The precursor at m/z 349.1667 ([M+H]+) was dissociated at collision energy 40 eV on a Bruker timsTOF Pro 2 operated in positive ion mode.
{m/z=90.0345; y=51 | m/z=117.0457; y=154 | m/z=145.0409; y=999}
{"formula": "C20H20N4O2", "name": "N-ethyl-N-(2-oxo-1-phenylpyrrolidin-3-yl)-1H-indazole-7-carboxamide", "smiles": "CCN(C(=O)c1cccc2cn[nH]c12)C1CCN(c2ccccc2)C1=O"}
